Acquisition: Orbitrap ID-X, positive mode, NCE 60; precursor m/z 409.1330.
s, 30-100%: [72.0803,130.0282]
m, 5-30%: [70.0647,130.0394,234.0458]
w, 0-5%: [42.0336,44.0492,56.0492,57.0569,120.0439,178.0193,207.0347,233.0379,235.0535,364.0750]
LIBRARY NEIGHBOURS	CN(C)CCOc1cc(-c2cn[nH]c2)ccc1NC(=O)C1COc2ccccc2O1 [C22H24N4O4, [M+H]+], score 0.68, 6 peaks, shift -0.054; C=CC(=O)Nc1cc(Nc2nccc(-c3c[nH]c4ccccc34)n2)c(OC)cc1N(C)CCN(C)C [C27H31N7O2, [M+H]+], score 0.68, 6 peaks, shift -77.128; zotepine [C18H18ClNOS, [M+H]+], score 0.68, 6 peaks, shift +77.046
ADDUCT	[M+H]+
CANDIDATE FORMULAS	C21H20N4O3S (+0.3 ppm), C14H26F2O9S (-2.0 ppm), C19H22F5O2P (-5.0 ppm); 96 CHNOPSFCl formulas within 5 ppm
FORMULA	C21H20N4O3S
RDBE	14
SMILES	CN(C)CCN(C(=O)c1ccc(C#N)cc1)c1nc2cc3c(cc2s1)OCCO3
